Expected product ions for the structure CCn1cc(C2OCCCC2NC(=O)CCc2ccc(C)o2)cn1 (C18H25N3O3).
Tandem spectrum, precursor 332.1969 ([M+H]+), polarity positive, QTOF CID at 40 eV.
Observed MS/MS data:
Mz=196.1447 int=73 / Mz=179.1188 int=999 / Mz=178.1344 int=59 / Mz=151.0875 int=286 / Mz=150.0788 int=29 / Mz=149.1077 int=34 / Mz=137.0715 int=31 / Mz=135.0927 int=47 / Mz=123.0921 int=138 / Mz=123.0561 int=30 / Mz=109.0768 int=587 / Mz=100.0763 int=95 / Mz=97.0767 int=81 / Mz=95.0499 int=304 / Mz=83.0497 int=80 / Mz=81.0450 int=76
Ion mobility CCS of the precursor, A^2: 173.7
